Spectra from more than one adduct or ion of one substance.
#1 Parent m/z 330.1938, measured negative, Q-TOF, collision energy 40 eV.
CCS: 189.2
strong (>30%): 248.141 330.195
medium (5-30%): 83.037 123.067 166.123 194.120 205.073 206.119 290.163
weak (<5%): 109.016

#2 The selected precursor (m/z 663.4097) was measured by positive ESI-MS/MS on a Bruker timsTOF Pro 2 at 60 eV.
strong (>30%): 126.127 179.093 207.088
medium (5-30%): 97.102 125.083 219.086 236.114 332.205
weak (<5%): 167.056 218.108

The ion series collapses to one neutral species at 331.2011 from 330.1938 as [M-H]-, 331.2012 from 663.4097 as [2M+H]+.
Q: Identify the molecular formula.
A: C17H25N5O2
Q: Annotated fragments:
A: from the [M-H]- precursor, 290.163 C14H20N5O2-; 206.119 C12H16NO2-; 194.120 C11H16NO2-; 123.067 C5H7N4-; 83.037 C2H3N4-
Q: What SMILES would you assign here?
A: CC1CCC(N2CC(C(=O)Nc3nncn3C3CC3)CC2=O)CC1
